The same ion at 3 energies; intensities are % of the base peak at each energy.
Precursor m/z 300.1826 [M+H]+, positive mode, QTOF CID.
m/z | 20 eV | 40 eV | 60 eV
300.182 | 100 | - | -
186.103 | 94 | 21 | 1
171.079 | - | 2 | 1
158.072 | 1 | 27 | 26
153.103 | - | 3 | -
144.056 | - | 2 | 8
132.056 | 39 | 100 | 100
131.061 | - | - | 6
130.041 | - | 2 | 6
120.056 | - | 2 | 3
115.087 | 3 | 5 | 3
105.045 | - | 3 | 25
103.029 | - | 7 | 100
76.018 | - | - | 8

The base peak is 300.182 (C16H22N5O+) when the collision energy is low and 132.056 (C7H6N3+) when it is high.
Fragments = 186.103 C11H12N3+; 158.072 C9H8N3+; 132.056 C7H6N3+; 105.045 C6H5N2+; 103.029 C6H3N2+
Formula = C16H21N5O
Name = 6-[4-(3-ethyl-2-oxoimidazolidin-1-yl)piperidin-1-yl]pyridine-3-carbonitrile
Smiles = CCN1CCN(C2CCN(c3ccc(C#N)cn3)CC2)C1=O
